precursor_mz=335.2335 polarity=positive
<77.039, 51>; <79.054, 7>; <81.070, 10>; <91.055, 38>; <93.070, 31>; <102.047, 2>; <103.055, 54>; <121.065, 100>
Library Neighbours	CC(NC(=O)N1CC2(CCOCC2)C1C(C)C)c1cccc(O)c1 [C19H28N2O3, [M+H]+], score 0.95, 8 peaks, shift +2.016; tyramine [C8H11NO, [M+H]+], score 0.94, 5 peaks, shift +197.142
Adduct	[M+H]+
Formula	C19H30N2O3
Diagnostic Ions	91.055 = benzyl/tropylium; 77.039 = phenyl
Smiles	C1CC(NC(=O)NCCc2ccc(OCC(C)C)cc2)CCC1O
Instrument	Bruker timsTOF Pro 2
Collision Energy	60 eV
Ccs	189.9
